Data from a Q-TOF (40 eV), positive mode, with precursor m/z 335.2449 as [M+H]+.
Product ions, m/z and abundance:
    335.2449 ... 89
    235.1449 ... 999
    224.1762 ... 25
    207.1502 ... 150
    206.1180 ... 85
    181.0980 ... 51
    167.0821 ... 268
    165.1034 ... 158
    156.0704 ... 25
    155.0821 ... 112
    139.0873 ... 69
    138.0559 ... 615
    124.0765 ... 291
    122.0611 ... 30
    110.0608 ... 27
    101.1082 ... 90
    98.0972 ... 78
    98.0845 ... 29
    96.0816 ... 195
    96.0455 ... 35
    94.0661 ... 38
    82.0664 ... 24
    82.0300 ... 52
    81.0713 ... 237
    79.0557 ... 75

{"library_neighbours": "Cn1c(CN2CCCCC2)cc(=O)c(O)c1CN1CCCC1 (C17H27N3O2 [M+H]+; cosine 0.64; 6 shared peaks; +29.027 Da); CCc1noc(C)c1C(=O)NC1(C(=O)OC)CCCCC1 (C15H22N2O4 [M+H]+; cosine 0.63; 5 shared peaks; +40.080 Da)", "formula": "C18H30N4O2", "fragments": "235.1449 C13H19N2O2+, 138.0559 C7H8NO2+, 124.0765 C7H10NO+", "smiles": "CC(C)c1cc(C(=O)N2CCCCC(N3CCN(C)CC3)C2)no1"}
